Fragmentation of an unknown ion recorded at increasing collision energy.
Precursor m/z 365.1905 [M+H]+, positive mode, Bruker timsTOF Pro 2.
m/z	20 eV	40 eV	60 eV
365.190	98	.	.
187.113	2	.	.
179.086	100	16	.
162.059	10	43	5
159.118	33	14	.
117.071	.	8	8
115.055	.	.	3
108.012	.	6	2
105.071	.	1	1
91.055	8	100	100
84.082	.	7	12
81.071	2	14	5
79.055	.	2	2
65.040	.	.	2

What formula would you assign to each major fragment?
162.059 C6H12NO2S+; 159.118 C12H15+; 91.055 C7H7+; 84.082 C5H10N+; 81.071 C6H9+
Neutral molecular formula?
C19H28N2O3S
Top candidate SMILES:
C1(c2ccccc2)CCC(C(=O)NCC2CCCN2S(C)(=O)=O)CC1
